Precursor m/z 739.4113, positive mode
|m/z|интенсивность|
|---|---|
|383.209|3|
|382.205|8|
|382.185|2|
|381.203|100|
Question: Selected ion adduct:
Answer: [2M+Na]+
Question: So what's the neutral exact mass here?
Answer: 358.2117
Question: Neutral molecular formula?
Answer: C18H26N6O2
Question: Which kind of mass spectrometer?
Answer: Bruker timsTOF Pro 2
Question: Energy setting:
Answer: 60 eV
Question: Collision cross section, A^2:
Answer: 255.5
